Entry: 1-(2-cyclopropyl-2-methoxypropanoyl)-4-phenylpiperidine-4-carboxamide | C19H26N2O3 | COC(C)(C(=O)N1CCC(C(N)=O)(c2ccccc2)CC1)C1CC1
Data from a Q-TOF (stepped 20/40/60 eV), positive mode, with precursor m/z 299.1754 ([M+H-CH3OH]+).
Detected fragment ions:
67.054 | 5.0; 73.040 | 6.0; 91.054 | 12.0; 95.049 | 11.2; 105.070 | 4.3; 115.055 | 14.0;
117.070 | 18.7; 128.062 | 18.2; 130.077 | 4.3; 131.086 | 10.8; 143.086 | 15.5; 145.101 | 8.0;
158.097 | 12.1; 160.112 | 6.4; 186.092 | 6.1; 188.108 | 14.6; 203.119 | 68.9; 231.113 | 13.2;
254.154 | 21.9; 299.176 | 100.0
CCS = 168.2
